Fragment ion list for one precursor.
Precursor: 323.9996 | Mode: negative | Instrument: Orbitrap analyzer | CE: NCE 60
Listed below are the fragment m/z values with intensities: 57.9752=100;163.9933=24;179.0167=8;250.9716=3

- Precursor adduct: [M-H]-
- Formula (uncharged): C13H11NO5S2
- Assigned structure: COc1cc(C=C2SC(=S)NC2=O)ccc1OCC(=O)O
- Proper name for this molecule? IMR-1A
